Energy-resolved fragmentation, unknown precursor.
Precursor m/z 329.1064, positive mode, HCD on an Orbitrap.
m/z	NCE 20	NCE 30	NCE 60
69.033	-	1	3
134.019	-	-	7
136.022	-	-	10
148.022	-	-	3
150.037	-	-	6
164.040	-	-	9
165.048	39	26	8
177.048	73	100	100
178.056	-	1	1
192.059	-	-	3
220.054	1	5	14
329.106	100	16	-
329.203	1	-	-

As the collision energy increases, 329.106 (C16H17N4O2S+) gives way to 177.048 (C9H9N2S+) as the dominant ion.
{"adduct": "[M+H]+", "fragments": "220.054 C10H10N3OS+, 177.048 C9H9N2S+, 165.048 C8H9N2S+", "formula": "C16H16N4O2S", "smiles": "c1ccsc1-c1cc(CNC(=O)c2cc(C3CC3)on2)n(C)n1"}
